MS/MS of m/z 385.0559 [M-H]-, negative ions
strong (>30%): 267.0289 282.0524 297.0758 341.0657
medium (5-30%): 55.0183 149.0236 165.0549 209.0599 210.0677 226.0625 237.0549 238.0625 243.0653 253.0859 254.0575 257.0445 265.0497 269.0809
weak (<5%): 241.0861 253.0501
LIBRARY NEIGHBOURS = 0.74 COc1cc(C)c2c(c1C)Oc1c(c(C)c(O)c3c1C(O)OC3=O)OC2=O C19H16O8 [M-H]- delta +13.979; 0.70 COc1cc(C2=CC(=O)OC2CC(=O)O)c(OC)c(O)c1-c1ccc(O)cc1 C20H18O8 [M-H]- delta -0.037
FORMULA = C19H14O9
RDBE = 13
SMILES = COc1cc(C)c2c(c1C=O)Oc1c(c(C)c(O)c3c1C(O)OC3=O)OC2=O
NAME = Stictic acid
REPORTED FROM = Lobaria pulmonaria, Stereocaulon alpinum, Ramalina siliquosa, Lobaria scrobiculata and 12 more
INSTRUMENT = Orbitrap ID-X
COLLISION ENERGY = NCE 30%
